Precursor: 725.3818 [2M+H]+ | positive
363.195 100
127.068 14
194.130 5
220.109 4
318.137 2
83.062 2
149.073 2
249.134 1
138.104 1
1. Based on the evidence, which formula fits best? C17H23FN6O2
2. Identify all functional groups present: amide, lactam, imidazole, pyrazole
3. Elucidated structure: CCN1C(=O)CC(C(=O)NCc2cnn(CCF)c2)C1c1nccn1C
4. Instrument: Bruker timsTOF Pro 2
5. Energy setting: 20/40/60 eV combined
6. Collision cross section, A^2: 254.0
